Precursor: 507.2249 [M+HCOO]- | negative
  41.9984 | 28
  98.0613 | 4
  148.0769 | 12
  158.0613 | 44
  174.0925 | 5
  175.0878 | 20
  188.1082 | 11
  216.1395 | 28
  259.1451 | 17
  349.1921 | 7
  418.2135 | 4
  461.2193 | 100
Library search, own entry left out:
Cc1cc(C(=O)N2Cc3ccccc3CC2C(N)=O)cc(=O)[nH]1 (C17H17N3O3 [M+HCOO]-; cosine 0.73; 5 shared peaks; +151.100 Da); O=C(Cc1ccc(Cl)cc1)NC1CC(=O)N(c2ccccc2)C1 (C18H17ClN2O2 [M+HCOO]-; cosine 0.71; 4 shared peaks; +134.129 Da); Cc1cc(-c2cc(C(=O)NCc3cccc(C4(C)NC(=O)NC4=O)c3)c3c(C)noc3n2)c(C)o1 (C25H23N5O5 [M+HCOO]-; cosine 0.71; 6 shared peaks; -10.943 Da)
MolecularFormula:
C26H30N4O4
Give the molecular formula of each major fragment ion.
461.2193 C26H29N4O4-; 158.0613 C10H8NO-; 41.9984 CNO-
Identify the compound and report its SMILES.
Cc1cc(C)cc(C(=O)N2CCCC(C(=O)NCc3cccc(C4(C)NC(=O)NC4=O)c3)C2)c1
Which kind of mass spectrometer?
Orbitrap ID-X, MSn scans merged into one pseudo-MS2
Energy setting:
merged NCE 15/20/40/60
